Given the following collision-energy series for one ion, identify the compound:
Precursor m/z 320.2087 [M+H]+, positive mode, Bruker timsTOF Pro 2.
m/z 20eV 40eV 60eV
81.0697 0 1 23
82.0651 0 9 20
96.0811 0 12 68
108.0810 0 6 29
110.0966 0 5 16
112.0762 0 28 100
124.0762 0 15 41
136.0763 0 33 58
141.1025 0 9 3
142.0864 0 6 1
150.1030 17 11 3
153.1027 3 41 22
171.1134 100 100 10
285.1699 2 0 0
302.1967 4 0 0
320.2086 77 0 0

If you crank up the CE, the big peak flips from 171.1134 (C8H15N2O2+) to 112.0762 (C6H10NO+).
fragments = 171.1134 C8H15N2O2+, 153.1027 C8H13N2O+, 150.1030 C8H12N3+, 136.0763 C8H10NO+, 124.0762 C7H10NO+, 112.0762 C6H10NO+, 110.0966 C7H12N+, 108.0810 C7H10N+
formula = C16H25N5O2
smiles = NC(=O)CC1(O)CCCN(Cc2nnc(C3CC3)n2C2CC2)C1
